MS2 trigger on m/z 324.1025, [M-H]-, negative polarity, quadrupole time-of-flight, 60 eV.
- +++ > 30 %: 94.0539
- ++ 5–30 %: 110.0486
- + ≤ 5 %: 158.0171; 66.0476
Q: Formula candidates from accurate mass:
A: C14H19N3O4S (+0.5 ppm), C9H20ClN7O2S (+3.1 ppm), C15H20NO5P (+5.7 ppm), C14H19F4NOS (-7.9 ppm); 58 CHNOPSFCl formulas within 10 ppm
Q: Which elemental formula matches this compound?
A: C14H19N3O4S
Q: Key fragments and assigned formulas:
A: 94.0539 C5H6N2-
Q: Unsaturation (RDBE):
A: 7
Q: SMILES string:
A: COc1ccc(N(C)S(=O)(=O)c2c(C)n[nH]c2C)c(OC)c1
Q: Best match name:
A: N-(2,4-dimethoxyphenyl)-N,3,5-trimethyl-1H-pyrazole-4-sulfonamide
